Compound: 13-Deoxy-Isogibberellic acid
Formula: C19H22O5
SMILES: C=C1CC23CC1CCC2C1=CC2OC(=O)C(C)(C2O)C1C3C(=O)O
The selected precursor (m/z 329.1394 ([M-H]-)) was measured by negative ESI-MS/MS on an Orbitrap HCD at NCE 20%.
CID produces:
S [over 30%] at m/z 221.1326,223.1483,237.1275,267.1376.
M [5 to 30%] at m/z 257.1533,329.1376.
W [up to 5%] at m/z 219.1167,225.1277,235.1117,253.1222,255.1379.
